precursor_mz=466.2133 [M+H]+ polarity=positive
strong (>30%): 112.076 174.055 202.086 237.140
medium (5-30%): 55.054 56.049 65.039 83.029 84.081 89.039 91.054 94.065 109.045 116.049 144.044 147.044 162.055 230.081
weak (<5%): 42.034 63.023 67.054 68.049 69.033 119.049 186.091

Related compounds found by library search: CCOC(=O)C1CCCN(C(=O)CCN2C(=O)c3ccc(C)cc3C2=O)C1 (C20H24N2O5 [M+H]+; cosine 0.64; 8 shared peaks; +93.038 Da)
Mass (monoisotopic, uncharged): 465.2064
Which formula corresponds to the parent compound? C26H28FN3O4
Structure, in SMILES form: C(NC(=O)C1CCN(C(=O)CCCN2C(=O)c3ccc(C)cc3C2=O)CC1)c1ccc(F)cc1
Instrument: Orbitrap ID-X, MSn scans merged into one pseudo-MS2
Energy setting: NCE 20/30/40/60 merged
